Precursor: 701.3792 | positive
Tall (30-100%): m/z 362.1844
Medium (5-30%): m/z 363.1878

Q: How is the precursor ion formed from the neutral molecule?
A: [2M+Na]+
Q: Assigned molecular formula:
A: C20H25N3O2
Q: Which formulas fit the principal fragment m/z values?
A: 362.1844 C20H25N3NaO2+
Q: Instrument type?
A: Bruker timsTOF Pro 2
Q: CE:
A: 20 eV
Q: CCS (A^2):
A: 265.1
